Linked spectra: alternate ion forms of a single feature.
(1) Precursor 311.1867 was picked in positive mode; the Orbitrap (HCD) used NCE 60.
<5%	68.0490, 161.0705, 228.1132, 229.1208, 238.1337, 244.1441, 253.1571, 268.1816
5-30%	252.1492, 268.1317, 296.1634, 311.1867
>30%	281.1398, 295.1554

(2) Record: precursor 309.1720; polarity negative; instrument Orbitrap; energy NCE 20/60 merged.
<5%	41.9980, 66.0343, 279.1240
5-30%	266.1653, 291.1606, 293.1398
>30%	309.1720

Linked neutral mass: 310.1794 from 311.1867 as [M+H]+; 310.1793 from 309.1720 as [M-H]-
- Molecular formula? C18H22N4O
- Assign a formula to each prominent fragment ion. from the [M-H]- precursor, 293.1398 C17H17N4O-; 291.1606 C18H19N4-; 266.1653 C17H20N3-; 41.9980 CNO-
- SMILES: CC(C)(C)c1cc(Nc2ccc(C(N)=O)cc2)nc(C2CC2)n1
